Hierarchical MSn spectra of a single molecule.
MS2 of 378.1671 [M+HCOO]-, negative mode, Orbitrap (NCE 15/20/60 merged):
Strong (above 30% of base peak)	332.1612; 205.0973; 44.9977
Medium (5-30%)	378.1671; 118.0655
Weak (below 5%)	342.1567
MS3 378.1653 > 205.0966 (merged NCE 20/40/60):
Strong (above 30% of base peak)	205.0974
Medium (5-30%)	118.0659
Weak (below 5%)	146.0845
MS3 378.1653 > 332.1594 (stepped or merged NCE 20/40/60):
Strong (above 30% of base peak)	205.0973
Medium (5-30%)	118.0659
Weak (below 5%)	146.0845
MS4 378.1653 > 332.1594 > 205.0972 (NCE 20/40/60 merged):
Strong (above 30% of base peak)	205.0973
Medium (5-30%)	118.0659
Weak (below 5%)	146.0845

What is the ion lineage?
C18H24N3O6- -(CH2O2)-> C17H22N3O4- -(C6H9NO2)-> C11H13N2O2-
{"formula": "C17H23N3O4", "smiles": "COC(=O)N1CCc2ccc(NC(=O)NC3CCOCC3)cc2C1"}
